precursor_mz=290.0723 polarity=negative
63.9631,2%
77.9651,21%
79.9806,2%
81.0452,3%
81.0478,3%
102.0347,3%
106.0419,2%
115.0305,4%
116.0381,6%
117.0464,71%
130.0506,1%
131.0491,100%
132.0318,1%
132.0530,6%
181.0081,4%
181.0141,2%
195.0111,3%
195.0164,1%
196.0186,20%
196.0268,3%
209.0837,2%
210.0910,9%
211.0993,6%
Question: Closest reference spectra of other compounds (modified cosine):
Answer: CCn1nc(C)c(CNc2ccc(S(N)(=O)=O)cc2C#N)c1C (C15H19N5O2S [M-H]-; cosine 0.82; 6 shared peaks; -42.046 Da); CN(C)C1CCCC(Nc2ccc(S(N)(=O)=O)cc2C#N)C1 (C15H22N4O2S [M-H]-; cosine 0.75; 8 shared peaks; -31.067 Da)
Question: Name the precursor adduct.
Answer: [M-H]-
Question: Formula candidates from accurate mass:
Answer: C9H14FN5O3S (-1.9 ppm), C12H13N5O2S (+2.0 ppm), C9H20ClFNO4P (-2.3 ppm); 41 CHNOPSFCl formulas within 10 ppm
Question: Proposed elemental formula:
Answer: C12H13N5O2S
Question: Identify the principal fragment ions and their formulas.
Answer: 210.0910 C12H10N4-; 196.0186 C7H6N3O2S-; 117.0464 C7H5N2-; 116.0381 C7H4N2-; 77.9651 NO2S-
Question: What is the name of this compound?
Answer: 3-cyano-4-{[(1-methyl-1H-pyrazol-4-yl)methyl]amino}benzene-1-sulfonamide
Question: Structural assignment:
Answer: Cn1cc(CNc2ccc(S(N)(=O)=O)cc2C#N)cn1
Question: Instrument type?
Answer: Bruker timsTOF Pro 2
Question: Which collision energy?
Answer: 40 eV
Question: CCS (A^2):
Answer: 170.5
